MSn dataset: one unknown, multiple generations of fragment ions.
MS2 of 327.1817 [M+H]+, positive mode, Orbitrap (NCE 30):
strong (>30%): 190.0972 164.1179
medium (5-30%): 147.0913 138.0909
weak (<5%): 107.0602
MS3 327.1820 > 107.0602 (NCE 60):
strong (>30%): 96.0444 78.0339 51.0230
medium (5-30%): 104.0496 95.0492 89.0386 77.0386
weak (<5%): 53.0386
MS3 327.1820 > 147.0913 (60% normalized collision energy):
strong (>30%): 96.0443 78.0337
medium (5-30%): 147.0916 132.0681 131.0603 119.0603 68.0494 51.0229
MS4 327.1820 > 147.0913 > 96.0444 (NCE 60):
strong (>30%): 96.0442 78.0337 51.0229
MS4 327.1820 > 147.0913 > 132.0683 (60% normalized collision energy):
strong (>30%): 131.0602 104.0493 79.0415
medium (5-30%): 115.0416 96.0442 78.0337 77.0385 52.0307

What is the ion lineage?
C18H23N4O2+ -(C12H16N2O2)-> C6H7N2+
C18H23N4O2+ -(C9H12N2O2)-> C9H11N2+ -(CH3)-> C8H8N2+
- what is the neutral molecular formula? C18H22N4O2
- Resolved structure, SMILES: CCOc1cccc(NC(=O)NC2CCN(c3ccccn3)C2)c1
